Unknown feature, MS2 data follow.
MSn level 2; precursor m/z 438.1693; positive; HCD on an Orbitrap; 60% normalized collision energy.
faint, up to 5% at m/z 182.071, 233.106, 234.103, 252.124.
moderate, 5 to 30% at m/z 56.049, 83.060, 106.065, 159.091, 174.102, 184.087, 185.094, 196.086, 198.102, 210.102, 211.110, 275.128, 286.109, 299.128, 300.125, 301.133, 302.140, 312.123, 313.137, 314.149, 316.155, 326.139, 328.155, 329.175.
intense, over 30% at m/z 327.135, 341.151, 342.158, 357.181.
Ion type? [M+H]+
Assigned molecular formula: C21H23N7O2S
Please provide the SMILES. Cc1ccc(Nc2nccc(N(C)c3ccc4c(C)n(C)nc4c3)n2)cc1S(N)(=O)=O
Name: Pazopanib
